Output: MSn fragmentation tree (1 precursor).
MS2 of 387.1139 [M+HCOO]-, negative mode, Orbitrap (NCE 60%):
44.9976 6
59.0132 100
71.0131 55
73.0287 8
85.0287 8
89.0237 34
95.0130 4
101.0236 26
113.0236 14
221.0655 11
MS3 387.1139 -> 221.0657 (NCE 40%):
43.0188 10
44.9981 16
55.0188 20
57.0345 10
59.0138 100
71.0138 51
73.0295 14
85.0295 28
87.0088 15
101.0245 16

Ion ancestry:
C13H23O13- -(C5H10O6)-> C8H13O7-
Q: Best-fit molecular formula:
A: C12H22O11
Q: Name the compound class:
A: Organic oxygen compounds / Organooxygen compounds
Q: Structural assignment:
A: OCC1OC(OCC2OC(O)C(O)C(O)C2O)C(O)C(O)C1O
Q: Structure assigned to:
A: melibiose
Q: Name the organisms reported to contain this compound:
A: Escherichia coli, Homo sapiens, Gentiana lutea, Acanthophyllum gypsophiloides and others
